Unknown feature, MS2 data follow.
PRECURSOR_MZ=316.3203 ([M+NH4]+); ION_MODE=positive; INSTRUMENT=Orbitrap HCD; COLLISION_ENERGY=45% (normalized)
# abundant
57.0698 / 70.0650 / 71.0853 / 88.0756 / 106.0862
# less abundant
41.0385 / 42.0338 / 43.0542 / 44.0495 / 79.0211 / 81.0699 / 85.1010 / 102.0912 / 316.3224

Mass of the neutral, [M+NH4]+ basis: 316.3203 - 18.0338 = 298.2865 Da
Unique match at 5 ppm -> C19H38O2 (-2.4 ppm, RDBE = 1)
Taking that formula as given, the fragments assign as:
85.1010 C6H13+, loss of C13H29NO2
71.0853 C5H11+, loss of C14H31NO2
57.0698 C4H9+, loss of C15H33NO2; butyl cation
43.0542 C3H7+, loss of C16H35NO2
41.0385 C3H5+, loss of C16H37NO2
Structural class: Fatty acid esters
Documented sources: Vaccinium vitis-idaea, Pueraria montana, Cinnamomum philippinense, Cinnamomum kotoense
It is Methyl stearate, C19H38O2; SMILES string CCCCCCCCCCCCCCCCCC(=O)OC.
